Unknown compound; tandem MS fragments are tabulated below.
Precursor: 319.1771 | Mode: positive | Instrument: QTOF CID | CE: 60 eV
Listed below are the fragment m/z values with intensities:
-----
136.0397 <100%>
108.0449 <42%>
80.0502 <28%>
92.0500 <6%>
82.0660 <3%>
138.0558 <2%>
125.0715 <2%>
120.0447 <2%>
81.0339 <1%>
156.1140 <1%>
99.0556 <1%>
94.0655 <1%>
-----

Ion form [M+H]+; neutral M computed as 319.1771 - 1.0073 = 318.1698.
Searched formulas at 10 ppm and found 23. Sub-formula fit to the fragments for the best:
C9H22N10OS -0.2 ppm, 100%
C16H22N4O3 +2.0 ppm, 100%
C10H23N8O2P +5.2 ppm, 100%
C9H19FN10O2 +6.8 ppm, 100%
Result: C16H22N4O3 (+2.0 ppm, RDBE 8). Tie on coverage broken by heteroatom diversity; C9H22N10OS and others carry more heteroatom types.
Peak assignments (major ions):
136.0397 C7H6NO2+, loss of C9H17N3O
108.0449 C6H6NO+, loss of C10H17N3O2
92.0500 C6H6N+, loss of C10H17N3O3
80.0502 C5H6N+, loss of C11H17N3O3
Which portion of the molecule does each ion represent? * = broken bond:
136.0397 *Oc1nc(C)ccc1C(*)=O
108.0449 *Oc1nc(C)ccc1*
92.0500 *c1ccc(C)nc1*
What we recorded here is (3aR,7aS)-5-(2-ethoxy-6-methylpyridine-3-carbonyl)-1-methyl-octahydro-1H-imidazo[4,5-c]pyridin-2-one, with formula C16H22N4O3 and SMILES CCOc1nc(C)ccc1C(=O)N1CCC2C(C1)NC(=O)N2C.
